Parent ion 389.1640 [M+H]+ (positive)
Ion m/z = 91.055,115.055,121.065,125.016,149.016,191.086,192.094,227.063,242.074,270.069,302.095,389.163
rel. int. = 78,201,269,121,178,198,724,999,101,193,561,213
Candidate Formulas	C18H32Cl2F2S (-0.7 ppm), C20H30Cl2O3 (-1.2 ppm), C21H25ClN2O3 (+3.5 ppm), C11H20F4N8O3 (-7.0 ppm); 116 CHNOPSFCl formulas within 10 ppm
Formula	C21H25ClN2O3
Rdbe	10
Groups	amide; methoxy; tertiary amine; benzene ring; morpholine; aryl chloride
Smiles	COC(C(=O)NCC(c1ccc(Cl)cc1)N1CCOCC1)c1ccccc1
Instrument	Bruker timsTOF Pro 2
Collision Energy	20/40/60 eV combined
Ccs	191.6
